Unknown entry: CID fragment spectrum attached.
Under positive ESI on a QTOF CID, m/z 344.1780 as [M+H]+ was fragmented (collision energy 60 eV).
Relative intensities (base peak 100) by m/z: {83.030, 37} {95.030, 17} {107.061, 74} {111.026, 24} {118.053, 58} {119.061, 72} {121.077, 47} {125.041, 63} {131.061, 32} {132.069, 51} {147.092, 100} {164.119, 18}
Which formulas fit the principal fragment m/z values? 125.041 C7H6FO+, 111.026 C6H4FO+, 95.030 C6H4F+, 83.030 C5H4F+. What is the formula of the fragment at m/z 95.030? C6H4F+. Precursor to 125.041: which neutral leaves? C12H17N3O. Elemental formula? C19H22FN3O2. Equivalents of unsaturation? 10. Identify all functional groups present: amide, benzene ring, piperidine, pyrimidine, aryl fluoride. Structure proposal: CCC(Oc1ccccc1F)C(=O)N1CCC(c2ccncn2)CC1.
